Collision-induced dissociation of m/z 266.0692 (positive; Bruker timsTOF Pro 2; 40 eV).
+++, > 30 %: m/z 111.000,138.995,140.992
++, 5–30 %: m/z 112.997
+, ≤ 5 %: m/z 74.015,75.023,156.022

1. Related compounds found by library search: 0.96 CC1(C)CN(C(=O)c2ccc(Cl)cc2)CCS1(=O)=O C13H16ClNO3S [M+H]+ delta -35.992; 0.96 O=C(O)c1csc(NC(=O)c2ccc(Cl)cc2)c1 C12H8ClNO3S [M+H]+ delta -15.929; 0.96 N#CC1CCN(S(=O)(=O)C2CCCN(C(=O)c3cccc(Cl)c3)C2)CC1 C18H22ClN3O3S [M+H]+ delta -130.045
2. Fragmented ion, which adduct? [M+H]+
3. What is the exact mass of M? 265.0618
4. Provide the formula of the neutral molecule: C12H12ClN3O2
5. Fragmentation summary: 138.995 C7H4ClO+, 111.000 C6H4Cl+, 75.023 C6H3+
6. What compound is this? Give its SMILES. CC(C)(NC(=O)c1ccc(Cl)cc1)c1ncon1
